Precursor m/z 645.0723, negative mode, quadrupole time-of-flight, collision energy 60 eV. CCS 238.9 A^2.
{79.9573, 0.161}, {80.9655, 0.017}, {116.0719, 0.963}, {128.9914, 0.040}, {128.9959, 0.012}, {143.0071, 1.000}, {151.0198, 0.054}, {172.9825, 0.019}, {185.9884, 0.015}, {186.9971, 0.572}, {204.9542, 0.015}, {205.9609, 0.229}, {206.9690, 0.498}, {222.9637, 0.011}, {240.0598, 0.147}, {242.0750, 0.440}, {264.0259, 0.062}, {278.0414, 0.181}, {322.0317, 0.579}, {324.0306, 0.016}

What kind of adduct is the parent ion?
[2M-H]-
Give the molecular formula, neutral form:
C12H15ClFNO4S
What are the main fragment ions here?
206.9690 C7H5ClFO2S-, 143.0071 C7H5ClF-, 128.9914 C6H3ClF-, 116.0719 C5H10NO2-, 79.9573 O3S-
Can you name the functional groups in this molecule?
carboxylic acid; sulfonamide; benzene ring; aryl fluoride; aryl chloride
Resolved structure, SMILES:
CCCN(CC(=O)O)S(=O)(=O)Cc1ccc(F)c(Cl)c1
